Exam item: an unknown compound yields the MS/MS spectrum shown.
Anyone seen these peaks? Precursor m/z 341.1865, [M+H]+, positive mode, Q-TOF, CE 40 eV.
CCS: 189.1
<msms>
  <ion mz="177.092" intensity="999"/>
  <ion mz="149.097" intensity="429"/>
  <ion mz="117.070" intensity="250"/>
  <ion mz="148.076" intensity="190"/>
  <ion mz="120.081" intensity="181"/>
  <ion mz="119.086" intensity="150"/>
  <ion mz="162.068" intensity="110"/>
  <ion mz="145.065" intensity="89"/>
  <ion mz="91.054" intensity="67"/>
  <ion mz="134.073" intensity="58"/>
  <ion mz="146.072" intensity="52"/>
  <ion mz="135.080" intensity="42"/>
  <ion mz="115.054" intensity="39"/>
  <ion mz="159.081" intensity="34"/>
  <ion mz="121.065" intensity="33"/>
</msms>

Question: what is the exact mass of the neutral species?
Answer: 340.1787
Question: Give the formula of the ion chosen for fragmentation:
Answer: C20H25N2O3+
Question: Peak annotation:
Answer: 177.092 C11H13O2+; 162.068 C10H10O2+; 149.097 C10H13O+; 148.076 C9H10NO+; 145.065 C10H9O+; 120.081 C8H10N+; 119.086 C9H11+; 117.070 C9H9+
Question: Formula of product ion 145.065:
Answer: C10H9O+
Question: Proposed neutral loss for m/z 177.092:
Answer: C9H12N2O
Question: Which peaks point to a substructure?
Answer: 91.054 = benzyl/tropylium
Question: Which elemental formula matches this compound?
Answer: C20H24N2O3
Question: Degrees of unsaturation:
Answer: 10
Question: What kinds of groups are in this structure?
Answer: amide, methoxy, benzene ring, pyridine
Question: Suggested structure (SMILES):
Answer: COc1cc(C)cc2c1OCCC2NC(=O)CCCc1ccccn1
Question: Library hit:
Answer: N-(8-methoxy-6-methyl-3,4-dihydro-2H-1-benzopyran-4-yl)-4-(pyridin-2-yl)butanamide
